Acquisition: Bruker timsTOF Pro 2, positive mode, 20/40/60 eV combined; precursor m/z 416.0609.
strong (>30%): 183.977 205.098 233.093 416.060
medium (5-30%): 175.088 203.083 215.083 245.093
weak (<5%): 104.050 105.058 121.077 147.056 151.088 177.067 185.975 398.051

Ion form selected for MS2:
[M+H]+
What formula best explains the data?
C19H18BrN3O3
Write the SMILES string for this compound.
O=C(Nc1cnc2c(c1)COCC2)C1CC(=O)N(c2ccccc2Br)C1
